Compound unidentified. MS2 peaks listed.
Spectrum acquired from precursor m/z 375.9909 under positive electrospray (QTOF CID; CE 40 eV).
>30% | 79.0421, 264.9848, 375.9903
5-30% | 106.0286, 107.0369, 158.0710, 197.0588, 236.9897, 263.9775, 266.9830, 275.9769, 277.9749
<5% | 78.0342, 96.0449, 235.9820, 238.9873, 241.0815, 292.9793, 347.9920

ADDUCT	[M+H]+
NEUTRAL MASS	374.9830
FRAGMENTS	275.9769 C11H7BrN3O+, 107.0369 C6H5NO+, 79.0421 C5H5N+
FORMULA	C13H9BrF3N3O2
GROUPS	amide, pyridine, trifluoromethyl, aryl bromide
SMILES	N(C(=O)c1ccncc1)c1cc(Br)cnc1OCC(F)(F)F
